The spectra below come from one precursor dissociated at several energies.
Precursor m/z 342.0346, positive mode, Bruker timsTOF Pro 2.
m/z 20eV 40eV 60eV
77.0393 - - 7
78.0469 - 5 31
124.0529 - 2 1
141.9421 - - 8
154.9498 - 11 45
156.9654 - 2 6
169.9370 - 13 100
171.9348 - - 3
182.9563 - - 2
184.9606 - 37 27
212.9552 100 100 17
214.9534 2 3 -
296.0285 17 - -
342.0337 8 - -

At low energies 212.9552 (C8H6BrO2+) dominates the spectrum; 169.9370 (C6H3BrO+) does so at high energies.
adduct: [M+H]+
formula: C14H16BrNO4
smiles: OC(=O)C1CCCCN1C(=O)c1cc(OC)ccc1Br
